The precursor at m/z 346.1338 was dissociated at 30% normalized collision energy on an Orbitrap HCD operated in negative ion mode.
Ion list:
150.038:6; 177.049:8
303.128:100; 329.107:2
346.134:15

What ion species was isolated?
[M-H]-
Which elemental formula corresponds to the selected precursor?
C16H20N5O2S-
Which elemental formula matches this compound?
C16H21N5O2S
Which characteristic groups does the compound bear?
amide; tertiary amine; nitrile; urea; pyrrolidine; thiophene
Structural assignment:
N#Cc1c(NC(=O)CN2CCC(NC(N)=O)C2)sc2c1CCCC2
